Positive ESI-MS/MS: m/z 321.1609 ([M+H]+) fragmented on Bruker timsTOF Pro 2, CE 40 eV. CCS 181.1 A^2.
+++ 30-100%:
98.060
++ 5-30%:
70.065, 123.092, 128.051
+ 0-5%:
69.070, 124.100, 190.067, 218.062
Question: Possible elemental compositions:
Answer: C17H21FN2O3 (0.0 ppm), C15H18F2N6 (-7.7 ppm), C25H20 (-9.0 ppm); 34 CHNOPSFCl formulas within 10 ppm
Question: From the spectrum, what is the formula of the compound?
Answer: C17H21FN2O3
Question: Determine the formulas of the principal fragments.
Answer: 128.051 C6H7FNO+; 98.060 C5H8NO+; 70.065 C4H8N+
Question: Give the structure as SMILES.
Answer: C(=O)(Nc1ccc(F)cc1OC1CCCC1)C1CCCC(=O)N1
